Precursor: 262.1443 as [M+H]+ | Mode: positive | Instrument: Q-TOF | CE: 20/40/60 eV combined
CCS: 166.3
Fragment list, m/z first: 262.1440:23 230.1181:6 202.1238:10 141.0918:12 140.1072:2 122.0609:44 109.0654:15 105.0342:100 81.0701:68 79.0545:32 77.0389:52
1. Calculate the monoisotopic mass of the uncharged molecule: 261.1365
2. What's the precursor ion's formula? C15H20NO3+
3. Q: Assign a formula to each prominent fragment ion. 105.0342 C7H5O+; 81.0701 C6H9+; 77.0389 C6H5+
4. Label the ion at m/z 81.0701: C6H9+
5. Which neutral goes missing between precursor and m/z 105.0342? C8H15NO2
6. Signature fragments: 105.0342 = benzoyl; 77.0389 = phenyl
7. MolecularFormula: C15H19NO3
8. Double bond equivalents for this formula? 7
9. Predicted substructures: ester, amide, methoxy, benzene ring
10. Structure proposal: COC(=O)C1CCC(NC(=O)c2ccccc2)CC1
